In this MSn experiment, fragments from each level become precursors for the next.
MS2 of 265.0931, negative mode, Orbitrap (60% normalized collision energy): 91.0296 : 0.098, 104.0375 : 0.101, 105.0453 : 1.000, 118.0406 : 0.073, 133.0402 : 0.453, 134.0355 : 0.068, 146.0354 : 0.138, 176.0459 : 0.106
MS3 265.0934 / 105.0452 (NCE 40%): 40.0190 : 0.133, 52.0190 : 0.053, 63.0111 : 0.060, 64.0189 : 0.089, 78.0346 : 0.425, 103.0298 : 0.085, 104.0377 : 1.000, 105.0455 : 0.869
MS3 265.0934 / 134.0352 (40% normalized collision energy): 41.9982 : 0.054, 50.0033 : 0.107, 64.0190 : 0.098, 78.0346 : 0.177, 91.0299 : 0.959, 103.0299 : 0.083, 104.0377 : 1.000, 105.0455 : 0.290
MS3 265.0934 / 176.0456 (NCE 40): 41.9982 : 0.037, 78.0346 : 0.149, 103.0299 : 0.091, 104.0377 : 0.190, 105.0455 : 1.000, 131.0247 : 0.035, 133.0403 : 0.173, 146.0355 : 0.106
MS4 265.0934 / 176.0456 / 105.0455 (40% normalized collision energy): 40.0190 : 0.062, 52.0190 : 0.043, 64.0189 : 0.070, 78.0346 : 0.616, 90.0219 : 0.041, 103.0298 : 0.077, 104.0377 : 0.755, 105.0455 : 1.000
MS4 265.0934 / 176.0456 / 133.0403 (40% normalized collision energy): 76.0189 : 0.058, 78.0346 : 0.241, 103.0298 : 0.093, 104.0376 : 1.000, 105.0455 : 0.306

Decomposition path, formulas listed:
C11H13N4O4-, minus C5H9NO3 gives C6H4N3O-
C11H13N4O4-, minus C3H7NO2 gives C8H6N3O2-, minus CHNO gives C7H5N2O-
{"adduct": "[M-H]-", "formula": "C11H14N4O4", "smiles": "O=c1nc[nH]c2c(C3NC(CO)C(O)C3O)c[nH]c12", "name": "Forodesine"}
